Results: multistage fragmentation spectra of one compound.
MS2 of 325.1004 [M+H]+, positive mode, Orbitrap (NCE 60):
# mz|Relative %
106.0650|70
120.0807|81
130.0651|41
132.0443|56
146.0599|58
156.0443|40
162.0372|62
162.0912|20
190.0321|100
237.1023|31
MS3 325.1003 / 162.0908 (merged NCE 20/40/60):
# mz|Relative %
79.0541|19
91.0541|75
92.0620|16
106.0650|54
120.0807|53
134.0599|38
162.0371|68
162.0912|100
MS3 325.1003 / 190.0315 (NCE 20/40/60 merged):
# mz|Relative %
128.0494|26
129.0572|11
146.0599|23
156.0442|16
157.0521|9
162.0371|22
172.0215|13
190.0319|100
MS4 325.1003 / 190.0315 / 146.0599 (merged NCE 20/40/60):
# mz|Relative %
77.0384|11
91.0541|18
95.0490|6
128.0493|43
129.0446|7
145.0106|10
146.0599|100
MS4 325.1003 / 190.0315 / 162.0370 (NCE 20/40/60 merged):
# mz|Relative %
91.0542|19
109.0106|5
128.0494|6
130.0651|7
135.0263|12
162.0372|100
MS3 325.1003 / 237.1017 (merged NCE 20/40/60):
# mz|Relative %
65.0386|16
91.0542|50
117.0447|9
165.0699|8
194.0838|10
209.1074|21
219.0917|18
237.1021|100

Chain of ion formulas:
C18H17N2O2S+, minus C8H5NOS gives C10H12NO+
C18H17N2O2S+, minus C8H9NO gives C10H8NOS+, minus CS gives C9H8NO+
C18H17N2O2S+, minus C8H9NO gives C10H8NOS+, minus CO gives C9H8NS+
C18H17N2O2S+, minus C3H4OS gives C15H13N2O+
Question: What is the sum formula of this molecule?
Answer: C18H16N2O2S
Question: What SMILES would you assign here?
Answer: Cc1ccc(N2C(=O)CCSC23C(=O)Nc2ccccc23)cc1
